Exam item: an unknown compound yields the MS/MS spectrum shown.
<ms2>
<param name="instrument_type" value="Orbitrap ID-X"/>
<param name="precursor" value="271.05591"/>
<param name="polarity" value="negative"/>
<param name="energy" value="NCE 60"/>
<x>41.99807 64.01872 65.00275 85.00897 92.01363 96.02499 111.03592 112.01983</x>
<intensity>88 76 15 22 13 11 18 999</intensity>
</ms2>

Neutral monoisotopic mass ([M-H]-): 271.05591 + 1.0073 = 272.0632 Da
5 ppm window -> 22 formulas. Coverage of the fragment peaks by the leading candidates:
C11H13FN2O3S +0.3 ppm, 100%
C9H7F3N6O -0.6 ppm, 100%
C6H14ClFN6OS +3.5 ppm, 99%
C14H12N2O2S +4.5 ppm, 100%
C6H8F4N6O2 -4.8 ppm, 100%
Fragments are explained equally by C11H13FN2O3S and C9H7F3N6O; identified formula C11H13FN2O3S (+0.3 ppm, RDBE 6).
Can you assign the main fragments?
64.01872 C4H2N-, loss of C7H10FNO3S
41.99807 CNO-, loss of C10H12FNO2S; cyanate
The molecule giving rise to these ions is O=C(NS(=O)(=O)c1ccc(F)cn1)C1CCCC1 (C11H13FN2O3S).
